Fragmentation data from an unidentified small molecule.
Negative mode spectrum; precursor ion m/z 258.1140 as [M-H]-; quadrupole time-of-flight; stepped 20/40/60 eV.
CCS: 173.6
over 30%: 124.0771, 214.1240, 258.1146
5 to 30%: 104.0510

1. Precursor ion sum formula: C15H16NO3-
2. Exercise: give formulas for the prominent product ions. 214.1240 C14H16NO-; 124.0771 C7H10NO-; 104.0510 C7H6N-
3. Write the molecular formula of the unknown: C15H17NO3
4. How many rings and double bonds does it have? 8
5. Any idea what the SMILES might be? O=C(O)c1cccc(CNC(=O)C2CC2C2CC2)c1
